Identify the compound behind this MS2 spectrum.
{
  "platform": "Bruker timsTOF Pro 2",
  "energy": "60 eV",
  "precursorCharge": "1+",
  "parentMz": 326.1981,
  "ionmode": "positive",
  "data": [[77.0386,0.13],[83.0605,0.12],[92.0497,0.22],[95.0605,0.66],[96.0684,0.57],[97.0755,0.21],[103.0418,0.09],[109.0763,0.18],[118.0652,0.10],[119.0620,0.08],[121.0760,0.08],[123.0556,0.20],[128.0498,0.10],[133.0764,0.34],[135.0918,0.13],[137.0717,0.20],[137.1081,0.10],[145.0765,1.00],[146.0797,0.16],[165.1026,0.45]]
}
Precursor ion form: [M+H]+. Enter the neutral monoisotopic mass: 325.1903. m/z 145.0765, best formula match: C9H9N2+. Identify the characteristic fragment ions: 77.0386 = phenyl. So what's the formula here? C18H23N5O. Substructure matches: secondary amine; benzene ring; imidazole. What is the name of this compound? (2S,3S)-N-[(1-methyl-1H-1,3-benzodiazol-2-yl)methyl]-2-(1-methyl-1H-imidazol-2-yl)oxan-3-amine. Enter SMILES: c1ccc2c(c1)nc(CNC1CCCOC1c1nccn1C)n2C.
